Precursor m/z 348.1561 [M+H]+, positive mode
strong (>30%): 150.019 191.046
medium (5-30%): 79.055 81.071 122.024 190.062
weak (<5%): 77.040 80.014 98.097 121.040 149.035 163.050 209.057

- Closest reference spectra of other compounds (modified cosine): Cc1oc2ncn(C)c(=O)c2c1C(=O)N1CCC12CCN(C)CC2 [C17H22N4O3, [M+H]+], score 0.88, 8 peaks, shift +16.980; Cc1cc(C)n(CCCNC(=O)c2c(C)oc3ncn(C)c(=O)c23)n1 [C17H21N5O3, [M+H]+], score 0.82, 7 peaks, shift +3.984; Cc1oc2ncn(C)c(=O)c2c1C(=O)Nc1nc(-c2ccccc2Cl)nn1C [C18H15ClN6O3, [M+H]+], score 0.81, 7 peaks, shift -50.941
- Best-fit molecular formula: C17H21N3O5
- Enter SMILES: COC(=O)C1(NC(=O)c2c(C)oc3ncn(C)c(=O)c23)CCCCC1
- Which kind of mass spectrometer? Bruker timsTOF Pro 2
- Energy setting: 60 eV
- Collision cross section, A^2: 178.2
